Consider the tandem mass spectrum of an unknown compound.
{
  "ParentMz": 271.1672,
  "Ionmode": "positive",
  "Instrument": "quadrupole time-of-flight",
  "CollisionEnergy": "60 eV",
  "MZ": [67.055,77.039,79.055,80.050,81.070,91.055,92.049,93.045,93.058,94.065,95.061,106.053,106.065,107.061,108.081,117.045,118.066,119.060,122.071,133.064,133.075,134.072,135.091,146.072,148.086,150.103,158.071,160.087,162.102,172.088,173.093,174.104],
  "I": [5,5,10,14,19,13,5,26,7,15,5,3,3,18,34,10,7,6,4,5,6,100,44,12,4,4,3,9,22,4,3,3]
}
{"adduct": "[M+H]+", "formula": "C14H18N6", "smiles": "Cc1nc(C2CN(c3ncnc4c3CCCC4)C2)n[nH]1"}
